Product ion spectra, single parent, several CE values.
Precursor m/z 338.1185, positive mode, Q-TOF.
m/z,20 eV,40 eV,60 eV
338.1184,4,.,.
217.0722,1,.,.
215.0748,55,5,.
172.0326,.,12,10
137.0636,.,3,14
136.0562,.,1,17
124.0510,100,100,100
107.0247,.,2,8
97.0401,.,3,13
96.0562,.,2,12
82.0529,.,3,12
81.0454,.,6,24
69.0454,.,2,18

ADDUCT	[M+H]+
FRAGMENTS	215.0748 C10H13ClFN2+, 172.0326 C8H8ClFN+, 137.0636 C8H8FN+, 136.0562 C8H7FN+, 124.0510 C5H6N3O+, 97.0401 C4H5N2O+, 82.0529 C4H6N2+, 69.0454 C3H5N2+
FORMULA	C15H17ClFN5O
SMILES	Cn1cc(NC(=O)N2CCN(c3ccc(F)cc3Cl)CC2)cn1
